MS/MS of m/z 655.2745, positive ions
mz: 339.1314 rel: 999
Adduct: [2M+Na]+
Formula: C17H20N2O4
Fragments: 339.1314 C17H20N2NaO4+
Rdbe: 9
Instrument: Bruker timsTOF Pro 2
Collision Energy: 20 eV
Ccs: 243.5
